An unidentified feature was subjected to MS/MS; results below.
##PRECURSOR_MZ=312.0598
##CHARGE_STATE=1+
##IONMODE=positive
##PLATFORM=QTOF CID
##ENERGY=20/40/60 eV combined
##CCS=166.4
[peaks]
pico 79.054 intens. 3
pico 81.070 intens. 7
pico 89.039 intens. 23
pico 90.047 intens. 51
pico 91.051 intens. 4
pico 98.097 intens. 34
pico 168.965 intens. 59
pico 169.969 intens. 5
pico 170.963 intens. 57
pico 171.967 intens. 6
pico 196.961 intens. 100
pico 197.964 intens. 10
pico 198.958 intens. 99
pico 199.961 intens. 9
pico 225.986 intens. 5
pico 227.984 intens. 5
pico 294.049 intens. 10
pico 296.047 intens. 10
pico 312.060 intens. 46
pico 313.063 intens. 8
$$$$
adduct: [M+H]+
neutral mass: 311.0521
precursor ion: C14H19BrNO2+
fragments: 196.961 C8H6BrO+, 168.965 C7H6Br+, 98.097 C6H12N+, 90.047 C7H6+, 89.039 C7H5+
formula: C14H18BrNO2
rdbe: 6
groups: amide, alcohol, benzene ring, pyrrolidine, aryl bromide
name: [1-(3-bromo-5-methylbenzoyl)-2-methylpyrrolidin-2-yl]methanol
smiles: Cc1cc(Br)cc(C(=O)N2CCCC2(C)CO)c1
